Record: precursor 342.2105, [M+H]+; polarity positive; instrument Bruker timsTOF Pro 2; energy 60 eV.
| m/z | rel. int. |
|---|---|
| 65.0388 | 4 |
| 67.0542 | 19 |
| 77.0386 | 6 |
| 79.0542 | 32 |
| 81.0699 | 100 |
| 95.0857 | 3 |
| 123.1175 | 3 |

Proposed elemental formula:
C18H31NO3S
Peak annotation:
123.1175 C9H15+, 95.0857 C7H11+, 81.0699 C6H9+, 79.0542 C6H7+, 67.0542 C5H7+, 65.0388 C5H5+
Annotation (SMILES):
CC(NC(=O)CS(=O)(=O)CC1CCCCC1)C1CC2CCC1C2
